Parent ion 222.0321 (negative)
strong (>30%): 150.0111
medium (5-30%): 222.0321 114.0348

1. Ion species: [M-H]-
2. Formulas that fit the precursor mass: C7H8F3N3S (+1.2 ppm), C10H10NO3P (-2.0 ppm), C11H10ClNO2 (-2.8 ppm), C6H7F2N3O4 (-4.9 ppm); 7 CHNOPSFCl formulas within 5 ppm
3. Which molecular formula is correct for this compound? C11H10ClNO2
4. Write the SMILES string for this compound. O=C(O)CCn1ccc2ccc(Cl)cc21
5. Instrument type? Orbitrap ID-X, MSn scans merged into one pseudo-MS2
6. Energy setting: NCE 15/20/40/60 merged
